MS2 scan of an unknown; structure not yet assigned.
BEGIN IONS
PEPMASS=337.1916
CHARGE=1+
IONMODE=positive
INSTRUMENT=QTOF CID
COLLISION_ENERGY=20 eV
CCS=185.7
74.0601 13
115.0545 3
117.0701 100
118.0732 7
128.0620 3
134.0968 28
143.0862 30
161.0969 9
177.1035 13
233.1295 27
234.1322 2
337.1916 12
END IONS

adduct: [M+H]+
precursor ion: C21H25N2O2+
fragments: 143.0862 C11H11+; 134.0968 C9H12N+; 117.0701 C9H9+
formula: C21H24N2O2
rdbe: 11
groups: urea, benzene ring
smiles: c1ccccc1C1CC(NC(=O)NC2CC2c2ccccc2)CCO1
name: 3-(2-phenylcyclopropyl)-1-(2-phenyloxan-4-yl)urea
